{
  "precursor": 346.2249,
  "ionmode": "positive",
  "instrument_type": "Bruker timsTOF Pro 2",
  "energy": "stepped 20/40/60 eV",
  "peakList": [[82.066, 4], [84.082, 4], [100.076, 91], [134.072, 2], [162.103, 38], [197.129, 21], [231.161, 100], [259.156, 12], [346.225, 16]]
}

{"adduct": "[M+H]+", "neutral_losses": "C4H9NO (morpholine) to 259.156", "formula": "C18H27N5O2", "smiles": "O=C(C1CCCN1Cc1nnc(C2CC2)n1C1CC1)N1CCOCC1"}
